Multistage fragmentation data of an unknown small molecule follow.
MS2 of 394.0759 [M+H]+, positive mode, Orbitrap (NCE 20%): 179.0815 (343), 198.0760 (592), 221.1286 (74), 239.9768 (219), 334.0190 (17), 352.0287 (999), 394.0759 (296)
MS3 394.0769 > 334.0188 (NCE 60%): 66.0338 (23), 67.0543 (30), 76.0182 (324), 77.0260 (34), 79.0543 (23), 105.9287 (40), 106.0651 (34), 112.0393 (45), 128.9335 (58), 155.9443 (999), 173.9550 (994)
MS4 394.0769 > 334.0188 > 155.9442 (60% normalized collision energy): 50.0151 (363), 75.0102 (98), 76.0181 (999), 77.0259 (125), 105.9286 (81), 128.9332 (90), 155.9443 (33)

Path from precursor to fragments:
C17H21BrN3O3+ -(C3H8O)-> C14H13BrN3O2+ -(C9H10N2O2)-> C5H3BrN+
Formula: C17H20BrN3O3
Which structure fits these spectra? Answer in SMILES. c1nc(N(C(=O)c2coc(C3CCOCC3)n2)C(C)C)ccc1Br
